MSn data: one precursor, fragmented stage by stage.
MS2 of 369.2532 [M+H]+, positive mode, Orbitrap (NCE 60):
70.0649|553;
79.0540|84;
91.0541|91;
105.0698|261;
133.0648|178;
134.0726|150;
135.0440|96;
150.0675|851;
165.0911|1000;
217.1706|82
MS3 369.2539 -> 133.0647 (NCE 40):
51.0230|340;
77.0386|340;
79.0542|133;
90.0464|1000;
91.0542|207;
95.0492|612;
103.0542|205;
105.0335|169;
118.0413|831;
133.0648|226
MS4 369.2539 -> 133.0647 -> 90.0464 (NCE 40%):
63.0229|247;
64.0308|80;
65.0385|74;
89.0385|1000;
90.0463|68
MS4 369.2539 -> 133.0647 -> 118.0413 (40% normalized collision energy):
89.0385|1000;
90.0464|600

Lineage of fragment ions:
C23H33N2O2+ -(C14H24N2O)-> C9H9O+ -(C2H3O)-> C7H6+
C23H33N2O2+ -(C14H24N2O)-> C9H9O+ -(CH3)-> C8H6O+
- From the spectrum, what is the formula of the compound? C23H32N2O2
- Superclass/class: Benzenoids > Benzene and substituted derivatives > Phenylpropylamines
- Annotation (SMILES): N1(CCc2ccc(OC)c(OC)c2)CCN(CCCc2ccccc2)CC1
- Common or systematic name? Cutamesine
